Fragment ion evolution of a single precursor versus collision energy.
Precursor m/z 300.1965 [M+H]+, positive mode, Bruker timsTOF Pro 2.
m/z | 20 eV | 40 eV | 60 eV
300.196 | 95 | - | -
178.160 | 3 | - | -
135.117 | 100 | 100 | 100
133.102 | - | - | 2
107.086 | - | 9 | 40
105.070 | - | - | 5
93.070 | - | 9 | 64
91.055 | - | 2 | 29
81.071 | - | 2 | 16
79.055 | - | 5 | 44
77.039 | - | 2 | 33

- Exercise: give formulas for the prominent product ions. 135.117 C10H15+, 107.086 C8H11+, 93.070 C7H9+, 91.055 C7H7+, 81.071 C6H9+, 79.055 C6H7+, 77.039 C6H5+
- Assigned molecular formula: C19H25NO2
- Proposed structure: CC(Oc1ccccc1)C(=O)NC12CC3CC(CC(C3)C1)C2
